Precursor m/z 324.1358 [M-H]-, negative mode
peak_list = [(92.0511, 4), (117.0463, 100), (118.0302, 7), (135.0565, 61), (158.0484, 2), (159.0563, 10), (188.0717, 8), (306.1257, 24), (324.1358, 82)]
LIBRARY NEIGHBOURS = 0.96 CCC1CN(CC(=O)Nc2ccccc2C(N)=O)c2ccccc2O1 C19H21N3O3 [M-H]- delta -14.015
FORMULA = C18H19N3O3
NEUTRAL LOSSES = H2O (water) to 306.1257
GROUPS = amide, aniline nitrogen, benzene ring
SMILES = CC1CN(CC(=O)Nc2ccccc2C(N)=O)c2ccccc2O1
NAME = 2-[2-(2-methyl-3,4-dihydro-2H-1,4-benzoxazin-4-yl)acetamido]benzamide
INSTRUMENT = Bruker timsTOF Pro 2
COLLISION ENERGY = 20/40/60 eV combined
CCS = 179.2
